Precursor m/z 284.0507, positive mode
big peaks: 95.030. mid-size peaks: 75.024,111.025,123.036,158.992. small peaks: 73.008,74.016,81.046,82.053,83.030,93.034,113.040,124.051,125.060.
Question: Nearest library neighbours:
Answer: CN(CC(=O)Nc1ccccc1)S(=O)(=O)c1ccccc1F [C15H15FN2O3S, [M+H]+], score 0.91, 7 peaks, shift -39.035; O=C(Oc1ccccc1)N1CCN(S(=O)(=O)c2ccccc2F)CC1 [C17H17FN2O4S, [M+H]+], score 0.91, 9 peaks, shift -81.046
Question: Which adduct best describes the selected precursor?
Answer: [M+H]+
Question: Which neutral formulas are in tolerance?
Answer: C11H10FN3O3S (+2.6 ppm), C10H12ClF2NO4 (+4.0 ppm), C14H9N3O2S (+6.6 ppm), C11H13ClF3NS (+8.8 ppm), C9H10ClN7S (+9.7 ppm); 45 CHNOPSFCl formulas within 10 ppm
Question: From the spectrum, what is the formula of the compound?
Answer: C11H10FN3O3S
Question: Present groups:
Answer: sulfonamide; benzene ring; aryl fluoride
Question: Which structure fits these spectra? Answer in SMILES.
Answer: n1nc(NS(=O)(=O)c2ccccc2F)oc1C1CC1
Question: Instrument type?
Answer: Bruker timsTOF Pro 2
Question: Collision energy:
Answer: 40 eV
